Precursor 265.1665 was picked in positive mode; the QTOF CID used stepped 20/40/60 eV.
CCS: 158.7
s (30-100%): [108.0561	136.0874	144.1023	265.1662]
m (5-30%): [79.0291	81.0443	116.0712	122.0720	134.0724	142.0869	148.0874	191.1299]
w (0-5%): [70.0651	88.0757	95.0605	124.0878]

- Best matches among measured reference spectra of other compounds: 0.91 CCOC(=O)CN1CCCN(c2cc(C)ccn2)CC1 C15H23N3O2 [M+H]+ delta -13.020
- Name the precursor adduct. [M+H]+
- Formula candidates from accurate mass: C10H21FN4O3 (-2.1 ppm), C13H20N4O2 (+2.3 ppm), C13H28OS2 (+4.0 ppm); 7 CHNOPSFCl formulas within 10 ppm
- Chemical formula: C13H20N4O2
- Formula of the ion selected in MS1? C13H21N4O2+
- Product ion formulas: 144.1023 C7H14NO2+; 136.0874 C7H10N3+; 108.0561 C5H6N3+
- In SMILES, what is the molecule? CCOC(=O)CN1CCCN(c2cnccn2)CC1
